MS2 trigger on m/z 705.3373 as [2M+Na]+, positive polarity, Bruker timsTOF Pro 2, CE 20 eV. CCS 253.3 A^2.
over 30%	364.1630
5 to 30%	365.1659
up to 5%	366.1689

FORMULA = C19H23N3O3
FRAGMENTS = 364.1630 C19H23N3NaO3+
RDBE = 10
